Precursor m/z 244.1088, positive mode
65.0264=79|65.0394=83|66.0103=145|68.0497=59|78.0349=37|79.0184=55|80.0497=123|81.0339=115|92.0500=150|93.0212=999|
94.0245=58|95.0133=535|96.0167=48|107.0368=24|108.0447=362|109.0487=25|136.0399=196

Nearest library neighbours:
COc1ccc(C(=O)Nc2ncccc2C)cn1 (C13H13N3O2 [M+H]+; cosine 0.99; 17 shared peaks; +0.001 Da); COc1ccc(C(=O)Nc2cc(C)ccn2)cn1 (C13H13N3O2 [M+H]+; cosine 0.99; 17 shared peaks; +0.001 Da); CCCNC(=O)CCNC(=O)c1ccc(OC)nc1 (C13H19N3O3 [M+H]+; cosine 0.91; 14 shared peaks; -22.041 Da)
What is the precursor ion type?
[M+H]+
Which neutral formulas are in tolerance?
C7H19Cl2N5 (-0.9 ppm), C5H15ClFN7O (+1.9 ppm), C13H13N3O2 (+3.1 ppm), C8H14ClN7 (+6.6 ppm), C5H18ClN7S (-7.3 ppm); 14 CHNOPSFCl formulas within 10 ppm
Suggest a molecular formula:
C13H13N3O2
Main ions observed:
136.0399 C7H6NO2+, 108.0447 C6H6NO+, 93.0212 C5H3NO+, 92.0500 C6H6N+, 80.0497 C5H6N+, 79.0184 C5H3O+, 68.0497 C4H6N+, 65.0264 C4H3N+
Identified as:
6-methoxy-N-(6-methylpyridin-2-yl)pyridine-3-carboxamide
Elucidated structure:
COc1ccc(C(=O)Nc2cccc(C)n2)cn1
Instrument:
Bruker timsTOF Pro 2
CE:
60 eV
CCS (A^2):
154.4
